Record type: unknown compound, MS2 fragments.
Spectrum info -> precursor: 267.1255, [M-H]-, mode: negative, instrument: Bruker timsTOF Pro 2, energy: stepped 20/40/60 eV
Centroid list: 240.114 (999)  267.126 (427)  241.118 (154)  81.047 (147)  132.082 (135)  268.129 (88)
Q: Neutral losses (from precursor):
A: CHN (hydrogen cyanide) to 240.114
Q: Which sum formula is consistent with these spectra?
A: C15H16N4O
Q: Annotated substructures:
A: amide, nitrile, benzene ring, pyrazole
Q: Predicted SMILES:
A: Cn1cc(C(=O)Nc2ccc(C(C)(C)C#N)cc2)cn1
